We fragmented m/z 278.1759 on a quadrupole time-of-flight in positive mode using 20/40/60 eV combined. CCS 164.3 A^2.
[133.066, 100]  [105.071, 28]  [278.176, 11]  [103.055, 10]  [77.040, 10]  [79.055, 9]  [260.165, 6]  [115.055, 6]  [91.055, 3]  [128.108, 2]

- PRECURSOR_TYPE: [M+H]+
- Formulas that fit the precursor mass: C16H23NO3 (+3.0 ppm), C14H25F2NS (+3.8 ppm), C14H20FN5 (-6.0 ppm); 9 CHNOPSFCl formulas within 10 ppm
- Molecular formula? C16H23NO3
- Major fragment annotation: 260.165 C16H22NO2+, 133.066 C9H9O+, 115.055 C9H7+, 105.071 C8H9+, 103.055 C8H7+, 91.055 C7H7+, 79.055 C6H7+, 77.040 C6H5+
- Deduced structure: CCc1ccccc1C(=O)NCC(CO)C1CCOC1
- Which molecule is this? 2-ethyl-N-[3-hydroxy-2-(oxolan-3-yl)propyl]benzamide
